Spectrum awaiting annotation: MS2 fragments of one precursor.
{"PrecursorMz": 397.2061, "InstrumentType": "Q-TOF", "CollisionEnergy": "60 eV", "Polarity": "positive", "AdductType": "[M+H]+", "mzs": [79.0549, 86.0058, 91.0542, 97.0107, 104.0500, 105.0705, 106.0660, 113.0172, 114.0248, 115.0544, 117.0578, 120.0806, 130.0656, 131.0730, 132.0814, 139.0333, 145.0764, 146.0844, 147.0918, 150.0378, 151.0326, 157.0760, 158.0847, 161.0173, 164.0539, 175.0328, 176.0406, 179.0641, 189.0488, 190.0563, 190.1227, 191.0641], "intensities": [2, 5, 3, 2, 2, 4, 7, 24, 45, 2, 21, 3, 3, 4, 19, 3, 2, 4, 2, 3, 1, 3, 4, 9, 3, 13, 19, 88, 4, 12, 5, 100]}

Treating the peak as [M+H]+ leaves a neutral of 397.2061 - 1.0073 = 396.1988 Da.
Formula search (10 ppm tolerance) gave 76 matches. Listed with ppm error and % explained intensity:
C22H28N4OS +1.1 ppm, 100%
C19H29FN4O2S -1.8 ppm, 100%
C20H33N2O2PS -3.1 ppm, 100%
C21H33ClN2OS -3.5 ppm, 100%
C15H25FN10S +5.0 ppm, 100%
Same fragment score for C22H28N4OS and C15H25FN10S; reported formula C22H28N4OS (error +1.1 ppm, RDBE 11).
Diagnostic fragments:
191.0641 C10H11N2S+, loss of C12H18N2O
190.0563 C10H10N2S+, loss of C12H19N2O
179.0641 C9H11N2S+, loss of C13H18N2O
176.0406 C9H8N2S+, loss of C13H21N2O
175.0328 C9H7N2S+, loss of C13H22N2O
161.0173 C8H5N2S+, loss of C14H24N2O
132.0814 C9H10N+, loss of C13H19N3OS
117.0578 C8H7N+, loss of C14H22N3OS
106.0660 C7H8N+, loss of C15H21N3OS
Substructure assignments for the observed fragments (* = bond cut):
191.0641 *Cc1c(C)nc2scc(C3CC3)n12
190.0563 *Cc1c(C)nc2scc(C3CC3)n12
179.0641 *c1c(C)nc2scc(C3CC3)n12
176.0406 *c1c(C)nc2scc(C3CC3)n12
Best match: Cc1nc2scc(C3CC3)n2c1CNCc1ccc(CN2CCOCC2)cc1 [C22H28N4OS]
